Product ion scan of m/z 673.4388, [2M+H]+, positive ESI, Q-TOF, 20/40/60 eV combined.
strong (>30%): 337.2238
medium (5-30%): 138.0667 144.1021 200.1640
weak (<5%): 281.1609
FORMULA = C17H28N4O3
FRAGMENTS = 337.2238 C17H29N4O3+, 281.1609 C13H21N4O3+, 200.1640 C11H22NO2+, 144.1021 C7H14NO2+, 138.0667 C6H8N3O+
RDBE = 6
SMILES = Cc1cc(NC(=O)N2CC(C(=O)OC(C)(C)C)CCC2C)n(C)n1
